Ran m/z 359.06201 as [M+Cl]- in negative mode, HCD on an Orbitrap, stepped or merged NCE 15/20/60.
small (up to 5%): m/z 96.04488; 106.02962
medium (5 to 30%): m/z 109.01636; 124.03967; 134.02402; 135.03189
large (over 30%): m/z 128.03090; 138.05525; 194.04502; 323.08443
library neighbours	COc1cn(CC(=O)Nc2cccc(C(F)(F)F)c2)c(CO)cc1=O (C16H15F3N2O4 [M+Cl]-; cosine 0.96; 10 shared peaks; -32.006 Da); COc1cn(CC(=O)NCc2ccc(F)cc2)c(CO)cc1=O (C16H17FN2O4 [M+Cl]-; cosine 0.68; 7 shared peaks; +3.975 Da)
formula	C15H14F2N2O4
precursor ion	C15H14ClF2N2O4-
fragments	323.08443 C15H13F2N2O4-; 194.04502 C9H8NO4-; 106.02962 C6H4NO-
smiles	O=c1cc(CO)n(CC(=O)Nc2ccc(F)cc2F)cc1OC
